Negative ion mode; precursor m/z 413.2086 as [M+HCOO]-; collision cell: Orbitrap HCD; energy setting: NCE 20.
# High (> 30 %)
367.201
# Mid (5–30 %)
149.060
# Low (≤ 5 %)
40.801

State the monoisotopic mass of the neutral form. 368.2100
Parent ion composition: C23H29N2O5-
Main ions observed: 149.060 C9H9O2-
Assign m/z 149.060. C9H9O2-
Determine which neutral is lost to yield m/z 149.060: C14H20N2O3
Which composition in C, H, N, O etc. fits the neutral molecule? C22H28N2O3
Ring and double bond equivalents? 10
Into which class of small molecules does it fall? Benzoic acids and derivatives
Which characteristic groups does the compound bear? amide, methoxy, benzene ring
Structure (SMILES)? Cc1cc(C)cc(C(=O)N(NC(=O)c2cccc(OC)c2C)C(C)(C)C)c1
Which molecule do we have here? Methoxyfenozide
